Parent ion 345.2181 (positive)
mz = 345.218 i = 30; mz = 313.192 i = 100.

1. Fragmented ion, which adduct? [M+H]+
2. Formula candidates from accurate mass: C13H28N8OS (+0.4 ppm), C17H29FN2O4 (-0.9 ppm), C20H28N2O3 (+2.4 ppm), C20H28F4 (-5.5 ppm); 26 CHNOPSFCl formulas within 10 ppm
3. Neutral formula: C20H28N2O3
4. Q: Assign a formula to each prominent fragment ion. 313.192 C19H25N2O2+
5. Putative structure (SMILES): N1CC2(CCN(CC(C)(OC)C3CC3)CC2)Oc2ccccc2C1=O
6. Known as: 1'-(2-cyclopropyl-2-methoxypropyl)-4,5-dihydro-3H-spiro[1,4-benzoxazepine-2,4'-piperidin]-5-one
7. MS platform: Bruker timsTOF Pro 2
8. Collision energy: 20 eV
9. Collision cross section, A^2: 188.2
